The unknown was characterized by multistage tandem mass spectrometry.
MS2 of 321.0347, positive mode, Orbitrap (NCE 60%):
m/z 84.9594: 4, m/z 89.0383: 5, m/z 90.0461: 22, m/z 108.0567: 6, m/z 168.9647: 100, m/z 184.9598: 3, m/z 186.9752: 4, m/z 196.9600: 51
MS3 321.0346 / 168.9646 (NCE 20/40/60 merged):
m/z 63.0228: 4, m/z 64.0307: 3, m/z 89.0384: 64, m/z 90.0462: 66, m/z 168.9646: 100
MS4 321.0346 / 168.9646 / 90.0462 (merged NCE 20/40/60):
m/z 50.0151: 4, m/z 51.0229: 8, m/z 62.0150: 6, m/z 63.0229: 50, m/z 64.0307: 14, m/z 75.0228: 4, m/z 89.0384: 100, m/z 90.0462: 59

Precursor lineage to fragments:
C13H14BrN4O+, minus C6H8N4O gives C7H6Br+, minus Br gives C7H6+
1. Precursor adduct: [M+H]+
2. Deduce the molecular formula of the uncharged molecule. C13H13BrN4O
3. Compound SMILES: Cc1c(Br)cccc1C(=O)N1CC(n2nccn2)C1
